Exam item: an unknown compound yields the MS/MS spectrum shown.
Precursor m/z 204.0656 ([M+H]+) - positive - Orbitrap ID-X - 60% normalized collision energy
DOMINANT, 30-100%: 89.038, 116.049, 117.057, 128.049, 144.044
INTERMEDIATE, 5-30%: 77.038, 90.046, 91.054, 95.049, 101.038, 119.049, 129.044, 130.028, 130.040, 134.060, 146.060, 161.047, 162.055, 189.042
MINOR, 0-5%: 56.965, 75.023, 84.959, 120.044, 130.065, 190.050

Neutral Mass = 203.0582
Diagnostic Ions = 77.038 = phenyl
Formula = C11H9NO3
Rdbe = 8
Smiles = COc1cc(C(=O)O)c2ccccc2n1
